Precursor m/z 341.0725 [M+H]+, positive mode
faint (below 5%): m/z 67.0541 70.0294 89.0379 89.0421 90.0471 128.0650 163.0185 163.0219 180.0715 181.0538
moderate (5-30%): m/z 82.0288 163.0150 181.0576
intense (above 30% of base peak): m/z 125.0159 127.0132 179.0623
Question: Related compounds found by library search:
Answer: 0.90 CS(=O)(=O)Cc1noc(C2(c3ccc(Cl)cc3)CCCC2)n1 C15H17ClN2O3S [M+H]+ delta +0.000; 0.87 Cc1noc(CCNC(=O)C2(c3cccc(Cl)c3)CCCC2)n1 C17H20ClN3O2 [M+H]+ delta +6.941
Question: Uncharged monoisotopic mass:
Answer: 340.0648
Question: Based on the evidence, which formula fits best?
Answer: C15H17ClN2O3S
Question: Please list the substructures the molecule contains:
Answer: sulfonamide; benzene ring; aryl chloride
Question: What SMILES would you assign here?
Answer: O=S(=O)(Cc1ccon1)NC(c1ccc(Cl)cc1)C1CCC1
Question: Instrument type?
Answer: Bruker timsTOF Pro 2
Question: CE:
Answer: stepped 20/40/60 eV
Question: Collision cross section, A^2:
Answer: 172.3
